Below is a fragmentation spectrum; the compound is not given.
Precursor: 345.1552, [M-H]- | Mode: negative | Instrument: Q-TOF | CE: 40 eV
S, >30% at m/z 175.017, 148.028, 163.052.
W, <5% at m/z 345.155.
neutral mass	346.1641
precursor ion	C17H21N4O4-
formula	C17H22N4O4
groups	amide; urea; benzene ring; piperidine
smiles	CN(C)C(=O)N1CCC(C(=O)Nc2ccc3c(c2)oc(=O)n3C)CC1
